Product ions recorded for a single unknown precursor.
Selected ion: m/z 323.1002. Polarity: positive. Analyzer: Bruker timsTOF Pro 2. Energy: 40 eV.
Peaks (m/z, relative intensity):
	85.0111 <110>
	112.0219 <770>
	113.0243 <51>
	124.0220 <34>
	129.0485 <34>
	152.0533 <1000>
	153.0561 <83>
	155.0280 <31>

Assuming [M+H]+, what neutral mass results? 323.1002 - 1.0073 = 322.0929 Da.
formula_candidates=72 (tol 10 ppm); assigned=C14H18N4OS2; error=+2.2 ppm; rdbe=8
Main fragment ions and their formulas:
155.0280 C6H7N2OS+, loss of C8H12N2S
152.0533 C8H10NS+, loss of C6H9N3OS
129.0485 C5H9N2S+, loss of C9H10N2OS
124.0220 C6H6NS+, loss of C8H13N3OS
112.0219 C5H6NS+, loss of C9H13N3OS
Annotation: c1sc(C2CC2)nc1C(C)NC(=O)NCc1ncc(C)s1, C14H18N4OS2
Stereo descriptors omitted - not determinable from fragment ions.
